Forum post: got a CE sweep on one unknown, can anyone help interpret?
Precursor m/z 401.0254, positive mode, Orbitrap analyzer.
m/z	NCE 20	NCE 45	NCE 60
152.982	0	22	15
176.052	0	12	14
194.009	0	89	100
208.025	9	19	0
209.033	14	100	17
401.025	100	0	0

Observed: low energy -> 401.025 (C16H15F2N2O2S3+) base peak; high energy -> 194.009 (C9H8NS2+) base peak.
- Selected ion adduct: [M+H]+
- Assigned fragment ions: 209.033 C10H11NS2+, 208.025 C10H10NS2+, 194.009 C9H8NS2+
- Best-fit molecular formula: C16H14F2N2O2S3
- Resolved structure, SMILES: c1(C)sc(-c2csc(CC)n2)cc1S(=O)(=O)Nc1ccc(F)cc1F
- Name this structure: N-(2,4-difluorophenyl)-5-(2-ethyl-1,3-thiazol-4-yl)-2-methylthiophene-3-sulfonamide
